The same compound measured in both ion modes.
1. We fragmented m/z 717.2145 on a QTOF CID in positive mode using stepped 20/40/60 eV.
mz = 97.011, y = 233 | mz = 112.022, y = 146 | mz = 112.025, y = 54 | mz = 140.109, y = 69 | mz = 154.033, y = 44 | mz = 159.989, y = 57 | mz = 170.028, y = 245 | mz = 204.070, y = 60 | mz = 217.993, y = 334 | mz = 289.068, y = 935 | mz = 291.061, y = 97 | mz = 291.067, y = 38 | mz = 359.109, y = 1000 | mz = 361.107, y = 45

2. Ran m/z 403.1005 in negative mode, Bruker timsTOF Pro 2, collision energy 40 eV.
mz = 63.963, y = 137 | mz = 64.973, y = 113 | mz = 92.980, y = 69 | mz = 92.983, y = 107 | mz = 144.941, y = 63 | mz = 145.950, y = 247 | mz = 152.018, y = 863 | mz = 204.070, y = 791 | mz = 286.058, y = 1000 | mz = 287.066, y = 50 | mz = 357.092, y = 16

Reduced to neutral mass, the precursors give 358.1036 from 717.2145 as [2M+H]+; 358.1023 from 403.1005 as [M+HCOO]-.
{"formula": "C15H22N2O4S2", "fragments": "from the [M+HCOO]- precursor, 286.058 C12H16NO3S2-, 204.070 C8H14NO3S-, 152.018 C7H6NOS-, 145.950 C4H2O2S2-, 63.963 O2S-", "smiles": "CC(=O)NCc1ccc(S(=O)(=O)N(CC2CCOC2)C2CC2)s1"}
